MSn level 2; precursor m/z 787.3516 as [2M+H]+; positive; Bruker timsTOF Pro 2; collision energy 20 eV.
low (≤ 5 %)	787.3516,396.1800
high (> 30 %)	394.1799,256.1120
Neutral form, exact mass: 393.1722. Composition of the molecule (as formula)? C19H27N3O4S. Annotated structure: COc1ccc(C2CCCN2S(=O)(=O)c2cn(CC(C)C)cn2)c(OC)c1.
